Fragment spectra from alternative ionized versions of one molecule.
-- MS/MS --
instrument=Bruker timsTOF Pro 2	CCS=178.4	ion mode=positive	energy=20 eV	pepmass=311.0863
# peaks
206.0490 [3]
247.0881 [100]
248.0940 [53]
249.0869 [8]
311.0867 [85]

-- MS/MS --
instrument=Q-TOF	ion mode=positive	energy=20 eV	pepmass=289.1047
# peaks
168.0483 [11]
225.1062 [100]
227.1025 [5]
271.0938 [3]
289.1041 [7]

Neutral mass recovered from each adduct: 288.0971 from 311.0863 as [M+Na]+, 288.0974 from 289.1047 as [M+H]+.
Based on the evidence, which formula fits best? C12H20N2O2S2
Write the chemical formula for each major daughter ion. from the [M+Na]+ precursor, 248.0940 C11H17N2NaOS+, 247.0881 C11H16N2NaOS+
Compound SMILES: CC(CNC(=O)c1csc(C(C)(C)C)n1)S(C)=O
